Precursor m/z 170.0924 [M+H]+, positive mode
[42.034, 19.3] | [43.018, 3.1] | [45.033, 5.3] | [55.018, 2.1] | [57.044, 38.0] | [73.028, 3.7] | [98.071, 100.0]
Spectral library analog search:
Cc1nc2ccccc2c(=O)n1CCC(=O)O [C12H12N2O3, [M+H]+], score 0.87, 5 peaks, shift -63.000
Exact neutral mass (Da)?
169.0851
Empirical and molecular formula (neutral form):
C7H11N3O2
Molecular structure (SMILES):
Cc1nc(C)n(CCC(=O)O)n1
MS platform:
Orbitrap ID-X
Energy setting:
60% (normalized)
